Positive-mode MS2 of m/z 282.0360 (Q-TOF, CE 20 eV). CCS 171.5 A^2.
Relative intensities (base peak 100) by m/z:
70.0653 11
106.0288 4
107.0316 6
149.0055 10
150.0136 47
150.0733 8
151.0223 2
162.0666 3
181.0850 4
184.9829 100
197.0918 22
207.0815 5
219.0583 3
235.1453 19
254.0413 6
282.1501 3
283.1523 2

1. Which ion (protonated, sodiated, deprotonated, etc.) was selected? [M+H-NH3]+
2. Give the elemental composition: C13H15ClN2O2S
3. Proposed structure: NC(=O)C1CCCN1C(=O)C1CC1c1ccc(Cl)s1
4. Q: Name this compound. (2R)-1-[(1R,2R)-2-(5-chlorothiophen-2-yl)cyclopropanecarbonyl]pyrrolidine-2-carboxamide
